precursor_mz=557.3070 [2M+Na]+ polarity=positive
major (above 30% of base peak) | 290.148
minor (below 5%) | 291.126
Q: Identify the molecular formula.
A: C13H21N3O3
Q: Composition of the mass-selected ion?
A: C26H42N6NaO6+
Q: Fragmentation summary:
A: 290.148 C13H21N3NaO3+
Q: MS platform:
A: Bruker timsTOF Pro 2
Q: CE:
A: 60 eV
Q: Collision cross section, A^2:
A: 251.1
